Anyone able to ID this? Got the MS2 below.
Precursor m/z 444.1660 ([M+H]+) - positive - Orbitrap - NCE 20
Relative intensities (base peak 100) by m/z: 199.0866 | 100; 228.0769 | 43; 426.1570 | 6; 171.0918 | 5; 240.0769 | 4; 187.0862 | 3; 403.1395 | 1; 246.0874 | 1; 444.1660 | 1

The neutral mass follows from [M+H]+ as 444.1660 - 1.0073 = 443.1587 Da.
5 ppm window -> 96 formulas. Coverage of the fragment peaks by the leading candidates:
C19H22ClN9O2 +0.5 ppm, 100%
C18H22N9O3P +0.9 ppm, 100%
C24H21N5O4 -1.4 ppm, 100%
Coverage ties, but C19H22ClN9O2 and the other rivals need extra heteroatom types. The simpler C24H21N5O4 is right (-1.4 ppm; RDBE 17).
Diagnostic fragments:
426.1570 C24H20N5O3+, loss of water (H2O)
240.0769 C13H10N3O2+, loss of C11H12N2O2
228.0769 C12H10N3O2+, loss of C12H12N2O2
199.0866 C12H11N2O+, loss of C12H11N3O3
171.0918 C11H11N2+, loss of C13H11N3O4
Natural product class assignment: Alkaloids; Anthranilic acid alkaloids
Annotated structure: BRD-K35234321-001-01-9 (C24H21N5O4), c12ccccc1nc1n(c2=O)C2CC3(O)c4ccccc4N4C(=O)C(C)N(C43)C1(C)NC2=O
